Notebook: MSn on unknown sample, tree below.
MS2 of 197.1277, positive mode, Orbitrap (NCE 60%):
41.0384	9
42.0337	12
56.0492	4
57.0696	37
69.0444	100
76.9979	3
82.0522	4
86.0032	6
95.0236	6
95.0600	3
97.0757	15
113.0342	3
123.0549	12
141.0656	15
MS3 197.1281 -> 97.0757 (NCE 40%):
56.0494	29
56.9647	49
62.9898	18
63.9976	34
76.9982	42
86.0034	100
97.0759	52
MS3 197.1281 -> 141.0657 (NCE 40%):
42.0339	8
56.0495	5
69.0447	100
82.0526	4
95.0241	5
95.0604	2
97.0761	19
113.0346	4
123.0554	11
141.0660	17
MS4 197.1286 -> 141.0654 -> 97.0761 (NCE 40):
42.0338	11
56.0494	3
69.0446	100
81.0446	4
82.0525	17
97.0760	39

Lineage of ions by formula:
C10H17N2O2+ -(C5H8O2)-> C5H9N2+
C10H17N2O2+ -(C4H8)-> C6H9N2O2+ -(CO2)-> C5H9N2+
adduct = [M+H]+
formula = C10H16N2O2
name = 1-tert-butyl-5-ethyl-1H-pyrazole-4-carboxylic acid
smiles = n1cc(C(=O)O)c(CC)n1C(C)(C)C
